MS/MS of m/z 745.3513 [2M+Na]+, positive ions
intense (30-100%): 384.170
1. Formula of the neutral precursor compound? C19H24FN3O3
2. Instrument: Bruker timsTOF Pro 2
3. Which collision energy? 20/40/60 eV combined
4. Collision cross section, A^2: 265.8
